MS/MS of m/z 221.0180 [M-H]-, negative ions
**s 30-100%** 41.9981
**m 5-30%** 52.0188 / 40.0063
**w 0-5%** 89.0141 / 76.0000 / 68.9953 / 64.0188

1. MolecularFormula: C7H5F3N2O3
2. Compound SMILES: O=C(O)C1CC1c1nc(C(F)(F)F)no1
3. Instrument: Orbitrap ID-X
4. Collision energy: NCE 60%
